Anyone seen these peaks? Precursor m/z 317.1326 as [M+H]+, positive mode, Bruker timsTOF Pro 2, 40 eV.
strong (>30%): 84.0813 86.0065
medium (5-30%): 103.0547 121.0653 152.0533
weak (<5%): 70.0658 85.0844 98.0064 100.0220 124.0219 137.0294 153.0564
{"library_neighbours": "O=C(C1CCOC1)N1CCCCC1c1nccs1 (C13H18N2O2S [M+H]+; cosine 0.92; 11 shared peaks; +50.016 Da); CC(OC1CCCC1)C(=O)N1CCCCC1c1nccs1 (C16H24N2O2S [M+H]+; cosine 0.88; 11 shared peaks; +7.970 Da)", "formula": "C17H20N2O2S", "precursor_ion": "C17H21N2O2S+", "fragments": "152.0533 C8H10NS+; 86.0065 C3H4NS+; 84.0813 C5H10N+", "diagnostic_ions": "84.0813 = tetrahydropyridinium (piperidine type)", "smiles": "O=C(C(O)Cc1ccccc1)N1CCCCC1c1nccs1"}
